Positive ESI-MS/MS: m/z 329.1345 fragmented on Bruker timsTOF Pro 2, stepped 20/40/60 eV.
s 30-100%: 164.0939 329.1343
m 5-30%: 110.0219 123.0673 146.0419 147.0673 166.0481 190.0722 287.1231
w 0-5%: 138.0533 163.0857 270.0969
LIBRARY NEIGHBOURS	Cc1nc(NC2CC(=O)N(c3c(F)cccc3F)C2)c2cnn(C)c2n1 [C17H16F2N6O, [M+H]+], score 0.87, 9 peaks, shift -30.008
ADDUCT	[M+H]+
FORMULA	C13H15F3N6O
FRAGMENTS	287.1231 C11H14F3N6+; 166.0481 C6H7F3NO+; 146.0419 C6H6F2NO+
SMILES	Cc1nc(NC2CC(=O)N(CC(F)(F)F)C2)c2cnn(C)c2n1
